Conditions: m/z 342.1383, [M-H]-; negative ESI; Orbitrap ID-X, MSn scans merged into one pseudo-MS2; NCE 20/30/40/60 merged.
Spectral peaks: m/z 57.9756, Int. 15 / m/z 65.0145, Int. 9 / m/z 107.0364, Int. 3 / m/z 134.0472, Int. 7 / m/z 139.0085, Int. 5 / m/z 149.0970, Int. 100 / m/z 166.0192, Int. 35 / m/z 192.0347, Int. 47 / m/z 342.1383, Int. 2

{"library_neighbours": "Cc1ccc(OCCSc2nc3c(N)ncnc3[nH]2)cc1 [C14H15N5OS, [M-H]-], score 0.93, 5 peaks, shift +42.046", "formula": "C17H21N5OS", "fragments": "192.0347 C7H6N5S-, 166.0192 C5H4N5S-, 149.0970 C10H13O-", "rdbe": "10", "groups": "thioether; benzene ring; imidazole; pyrimidine", "smiles": "Cc1ccc(C(C)C)c(OCCSc2nc3ncnc(N)c3[nH]2)c1"}
